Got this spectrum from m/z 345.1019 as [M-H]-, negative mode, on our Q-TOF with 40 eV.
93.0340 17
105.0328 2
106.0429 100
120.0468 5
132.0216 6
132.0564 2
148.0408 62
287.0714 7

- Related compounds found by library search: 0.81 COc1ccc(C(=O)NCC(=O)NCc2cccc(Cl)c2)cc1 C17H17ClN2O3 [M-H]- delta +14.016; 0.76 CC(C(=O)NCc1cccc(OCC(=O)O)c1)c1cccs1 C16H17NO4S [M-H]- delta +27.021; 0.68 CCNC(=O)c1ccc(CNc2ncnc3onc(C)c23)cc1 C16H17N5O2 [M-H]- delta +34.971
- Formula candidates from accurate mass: C18H19ClN2O3 (+2.2 ppm), C11H21F2N2O6P (-3.9 ppm), C14H17F3N4OS (+4.8 ppm), C21H15FN2O2 (-7.5 ppm), C14H15ClN8O (+9.9 ppm); 92 CHNOPSFCl formulas within 10 ppm
- Molecular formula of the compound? C18H19ClN2O3
- Assigned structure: COc1ccc(CC(=O)NC(C)(C(N)=O)c2cccc(Cl)c2)cc1
- Assigned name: 2-(3-chlorophenyl)-2-[2-(4-methoxyphenyl)acetamido]propanamide
